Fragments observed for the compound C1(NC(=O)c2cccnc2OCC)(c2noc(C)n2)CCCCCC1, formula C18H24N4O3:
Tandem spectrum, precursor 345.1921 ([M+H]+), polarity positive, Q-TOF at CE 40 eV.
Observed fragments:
strong (>30%): 122.024 [C6H4NO2+] 150.056 [C8H8NO2+]
medium (5-30%): 94.029 [C5H4NO+] 95.086 [C7H11+] 112.112 [C7H14N+] 137.108 [C8H13N2+]
weak (<5%): 120.081 [C8H10N+] 124.037
Ion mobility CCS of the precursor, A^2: 179.8
